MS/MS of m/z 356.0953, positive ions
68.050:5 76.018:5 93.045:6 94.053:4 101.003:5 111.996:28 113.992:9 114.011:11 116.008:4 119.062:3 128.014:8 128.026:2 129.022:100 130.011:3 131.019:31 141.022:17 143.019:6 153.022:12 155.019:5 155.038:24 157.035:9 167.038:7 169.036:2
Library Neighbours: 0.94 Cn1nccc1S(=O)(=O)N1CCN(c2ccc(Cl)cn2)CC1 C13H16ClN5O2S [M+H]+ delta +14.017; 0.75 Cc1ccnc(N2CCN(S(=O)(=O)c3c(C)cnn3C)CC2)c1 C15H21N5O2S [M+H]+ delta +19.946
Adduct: [M+H]+
Neutral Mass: 355.0870
Candidate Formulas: C14H18ClN5O2S (+3.0 ppm), C14H12F3N5O3 (-3.4 ppm), C10H16F2N5O5P (+6.5 ppm); 104 CHNOPSFCl formulas within 10 ppm
Formula: C14H18ClN5O2S
Precursor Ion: C14H19ClN5O2S+
Rdbe: 8
Groups: sulfonamide, pyridine, piperazine, pyrazole, aryl chloride
Smiles: Cc1cnn(C)c1S(=O)(=O)N1CCN(c2ccc(Cl)cn2)CC1
Name: 1-(5-chloropyridin-2-yl)-4-[(1,4-dimethyl-1H-pyrazol-5-yl)sulfonyl]piperazine
Instrument: Bruker timsTOF Pro 2
Collision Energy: 60 eV
Ccs: 177.3
